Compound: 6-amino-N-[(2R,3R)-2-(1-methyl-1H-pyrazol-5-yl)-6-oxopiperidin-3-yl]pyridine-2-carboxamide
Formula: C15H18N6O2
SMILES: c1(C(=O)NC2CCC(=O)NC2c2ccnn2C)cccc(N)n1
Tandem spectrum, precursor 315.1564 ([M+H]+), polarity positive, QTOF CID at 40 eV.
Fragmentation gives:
m/z 93.045 100 "C5H5N2+" | 95.062 6 "C5H7N2+" | 121.040 14 "C6H5N2O+" | 133.077 3 "C8H9N2+" | 136.087 4 "C7H10N3+" | 150.103 10 "C8H12N3+" | 173.083 2 "C9H9N4+" | 178.098 6 "C9H12N3O+" | 238.109 9 "C13H12N5+" | 252.126 22 "C14H14N5+" | 280.120 14 "C15H14N5O+"
